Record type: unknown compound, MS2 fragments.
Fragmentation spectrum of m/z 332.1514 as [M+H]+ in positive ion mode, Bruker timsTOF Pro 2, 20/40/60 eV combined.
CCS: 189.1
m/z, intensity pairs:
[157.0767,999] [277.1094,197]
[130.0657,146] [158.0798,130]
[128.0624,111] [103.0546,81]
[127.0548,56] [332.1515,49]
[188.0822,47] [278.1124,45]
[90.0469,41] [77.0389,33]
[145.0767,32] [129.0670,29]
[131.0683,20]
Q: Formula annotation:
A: C19H17N5O
Q: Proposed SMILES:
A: C#CCNC(=O)c1ccc(NCc2ccc(-n3cccn3)cc2)nc1
